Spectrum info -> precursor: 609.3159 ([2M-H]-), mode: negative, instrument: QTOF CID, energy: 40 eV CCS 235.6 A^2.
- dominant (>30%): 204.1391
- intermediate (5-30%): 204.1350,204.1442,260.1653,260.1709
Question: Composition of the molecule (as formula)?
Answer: C17H23NO4
Question: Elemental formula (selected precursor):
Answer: C34H45N2O8-
Question: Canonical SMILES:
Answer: CC(C(=O)O)C(=O)Nc1ccccc1OCC1CCCCC1
